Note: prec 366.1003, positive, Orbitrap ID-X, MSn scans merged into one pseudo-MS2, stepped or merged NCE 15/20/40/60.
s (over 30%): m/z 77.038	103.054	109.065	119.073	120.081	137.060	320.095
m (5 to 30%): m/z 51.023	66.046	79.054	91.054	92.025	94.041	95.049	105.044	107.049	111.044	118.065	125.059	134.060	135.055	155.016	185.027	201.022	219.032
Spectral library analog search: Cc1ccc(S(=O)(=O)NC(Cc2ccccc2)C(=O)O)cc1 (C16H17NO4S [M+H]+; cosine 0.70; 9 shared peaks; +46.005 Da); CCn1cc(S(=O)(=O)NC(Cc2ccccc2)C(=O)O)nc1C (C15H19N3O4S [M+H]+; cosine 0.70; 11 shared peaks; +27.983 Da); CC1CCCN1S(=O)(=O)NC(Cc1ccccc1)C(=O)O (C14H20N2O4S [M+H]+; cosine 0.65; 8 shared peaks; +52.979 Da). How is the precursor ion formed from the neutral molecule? [M+H]+. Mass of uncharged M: 365.0933. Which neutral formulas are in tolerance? C12H26Cl2FN3S2 (+0.3 ppm), C17H19NO6S (-0.8 ppm), C9H21ClFN5O5S (-1.6 ppm); 54 CHNOPSFCl formulas within 5 ppm. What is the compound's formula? C17H19NO6S. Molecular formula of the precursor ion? C17H20NO6S+. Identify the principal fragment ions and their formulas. 320.095 C16H18NO4S+, 120.081 C8H10N+, 119.073 C8H9N+, 109.065 C7H9O+, 103.054 C8H7+. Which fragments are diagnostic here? 120.081 = phenylalanine immonium, 91.054 = benzyl/tropylium, 77.038 = phenyl. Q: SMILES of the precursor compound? COc1ccc(OC)c(S(=O)(=O)NC(Cc2ccccc2)C(=O)O)c1.
